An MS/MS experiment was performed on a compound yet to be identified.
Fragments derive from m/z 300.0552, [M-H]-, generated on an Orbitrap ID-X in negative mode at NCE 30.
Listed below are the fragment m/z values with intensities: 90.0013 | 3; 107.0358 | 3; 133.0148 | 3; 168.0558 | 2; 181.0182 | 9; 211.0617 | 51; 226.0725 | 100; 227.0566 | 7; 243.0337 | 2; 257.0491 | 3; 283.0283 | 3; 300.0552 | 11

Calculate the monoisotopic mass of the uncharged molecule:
301.0633
Precursor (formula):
C13H10N5O2S-
Fragment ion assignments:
211.0617 C11H7N4O-; 181.0182 C6H5N4OS-; 133.0148 C5HN4O-
Assign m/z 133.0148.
C5HN4O-
How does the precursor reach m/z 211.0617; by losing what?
C2H3NOS
Deduce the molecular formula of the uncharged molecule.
C13H11N5O2S
From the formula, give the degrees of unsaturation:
11
Functional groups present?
amide; thioether; benzene ring; pyrazole; pyrimidine
Output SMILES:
NC(=O)CSc1nc2[nH]ncc2c(=O)n1-c1ccccc1
